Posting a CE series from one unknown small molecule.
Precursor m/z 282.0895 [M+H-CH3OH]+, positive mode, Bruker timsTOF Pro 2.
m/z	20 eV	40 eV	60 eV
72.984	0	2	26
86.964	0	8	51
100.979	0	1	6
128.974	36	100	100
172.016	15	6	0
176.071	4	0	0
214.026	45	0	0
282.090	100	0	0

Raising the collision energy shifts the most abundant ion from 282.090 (C14H17ClNO3+) to 128.974 (C5H2ClO2+).
FRAGMENTS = 214.026 C9H9ClNO3+; 172.016 C7H7ClNO2+; 128.974 C5H2ClO2+; 72.984 C3H2Cl+
FORMULA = C15H20ClNO4
SMILES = c1(Cl)occc1C(=O)N1CCOCC1C1CCCC1OC
NAME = 4-(2-chlorofuran-3-carbonyl)-3-(2-methoxycyclopentyl)morpholine
